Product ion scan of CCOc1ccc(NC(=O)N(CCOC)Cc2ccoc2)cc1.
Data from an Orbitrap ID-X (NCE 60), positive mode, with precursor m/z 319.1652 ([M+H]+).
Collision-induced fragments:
44.0493 8 C2H6N+
53.0383 8 C4H5+
81.0331 100 C5H5O+
122.0597 2 C7H8NO+
